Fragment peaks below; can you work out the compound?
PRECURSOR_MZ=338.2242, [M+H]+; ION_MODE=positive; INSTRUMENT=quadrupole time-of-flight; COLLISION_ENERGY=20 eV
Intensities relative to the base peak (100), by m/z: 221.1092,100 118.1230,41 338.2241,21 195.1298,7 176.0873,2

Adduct [M+H]+ -> M = 338.2242 - 1.0073 = 337.2169 Da
Accurate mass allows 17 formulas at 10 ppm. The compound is C18H28FN3O2 (+1.1 ppm, 6 rings plus double bonds).
Product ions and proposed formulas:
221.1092 C12H14FN2O+, loss of C6H15NO
195.1298 C11H16FN2+, loss of C7H13NO2
118.1230 C6H16NO+, loss of C12H13FN2O
Possible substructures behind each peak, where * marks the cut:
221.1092 *C(=O)NCC1CCN(c2ccc(F)cc2)C1
195.1298 *NCC1CCN(c2ccc(F)cc2)C1
118.1230 *NC(CO)CC(C)C
Final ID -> CC(C)CC(CO)NC(=O)NCC1CCN(c2ccc(F)cc2)C1 | C18H28FN3O2
